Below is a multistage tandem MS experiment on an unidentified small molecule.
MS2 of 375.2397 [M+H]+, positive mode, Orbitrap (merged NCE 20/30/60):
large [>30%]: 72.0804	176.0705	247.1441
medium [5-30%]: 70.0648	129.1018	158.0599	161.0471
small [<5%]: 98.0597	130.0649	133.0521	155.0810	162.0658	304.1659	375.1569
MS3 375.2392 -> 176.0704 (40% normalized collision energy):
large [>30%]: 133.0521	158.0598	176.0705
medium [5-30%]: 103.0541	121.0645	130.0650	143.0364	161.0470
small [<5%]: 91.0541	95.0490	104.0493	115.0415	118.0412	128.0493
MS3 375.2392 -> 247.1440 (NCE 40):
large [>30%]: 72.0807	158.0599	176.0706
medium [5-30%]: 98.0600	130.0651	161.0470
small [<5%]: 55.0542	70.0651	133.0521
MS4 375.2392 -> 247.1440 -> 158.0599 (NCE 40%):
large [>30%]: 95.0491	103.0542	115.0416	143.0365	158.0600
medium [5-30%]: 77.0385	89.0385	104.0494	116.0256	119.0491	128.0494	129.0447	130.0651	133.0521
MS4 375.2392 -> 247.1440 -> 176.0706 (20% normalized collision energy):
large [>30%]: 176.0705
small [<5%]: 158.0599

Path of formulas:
C20H31N4O3+ -(C10H21N3O)-> C10H10NO2+
C20H31N4O3+ -(C6H12N2O)-> C14H19N2O2+ -(C4H11NO)-> C10H8NO+
C20H31N4O3+ -(C6H12N2O)-> C14H19N2O2+ -(C4H9N)-> C10H10NO2+
What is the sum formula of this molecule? C20H30N4O3
Please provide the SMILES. CNC(=O)C1CCCN1C(=O)NCC(c1cccc(OC)c1)N1CCCC1
Compound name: N1-[2-(3-methoxyphenyl)-2-(pyrrolidin-1-yl)ethyl]-N2-methylpyrrolidine-1,2-dicarboxamide
